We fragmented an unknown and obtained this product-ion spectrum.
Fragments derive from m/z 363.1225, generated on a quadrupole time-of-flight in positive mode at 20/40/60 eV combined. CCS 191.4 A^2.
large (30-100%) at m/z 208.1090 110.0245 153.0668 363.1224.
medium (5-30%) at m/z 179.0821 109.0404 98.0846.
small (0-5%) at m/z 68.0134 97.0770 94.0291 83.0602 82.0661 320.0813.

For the [M+H]+ case the neutral comes to 363.1225 - 1.0073 = 362.1152 Da.
At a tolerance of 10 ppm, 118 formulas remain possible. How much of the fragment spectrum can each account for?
C12H16F2N6O5 +0.6 ppm, 100%
C14H22N2O7S +1.2 ppm, 100%
C17H19ClN4O3 +1.8 ppm, 100%
Product-ion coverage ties C17H19ClN4O3 with C12H16F2N6O5; formula assigned as C17H19ClN4O3 (+1.8 ppm, RDBE 10).
Reading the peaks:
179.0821 C9H11N2O2+, loss of C8H9ClN2O
153.0668 C7H9N2O2+, loss of C10H11ClN2O
110.0245 C5H4NO2+, loss of C12H16ClN3O
109.0404 C5H5N2O+, loss of C12H15ClN2O2
98.0846 C5H10N2+, loss of C12H10ClN2O3
68.0134 C3H2NO+, loss of C14H18ClN3O2
Substructure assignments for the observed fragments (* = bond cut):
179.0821 *CCN(CC*)C(=O)c1ncoc1C
110.0245 *C(=O)c1ncoc1C
109.0404 *C(=O)N1CCN(*)CC1
98.0846 *CN1CCN(*)CC1
Verdict: Cc1ocnc1C(=O)N1CCN(CC(=O)Nc2ccccc2Cl)CC1 (formula C17H19ClN4O3).
